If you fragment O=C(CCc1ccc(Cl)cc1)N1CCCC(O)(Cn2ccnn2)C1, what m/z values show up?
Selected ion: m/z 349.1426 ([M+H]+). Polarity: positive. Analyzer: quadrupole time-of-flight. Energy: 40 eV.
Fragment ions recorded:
# 30-100%
96.0811
# 5-30%
84.0811 85.0649 103.0547 114.0917 125.0156 139.0315 183.1246
# 0-5%
77.0390 79.0544 80.0499 81.0574 97.0653 165.1136 250.1001
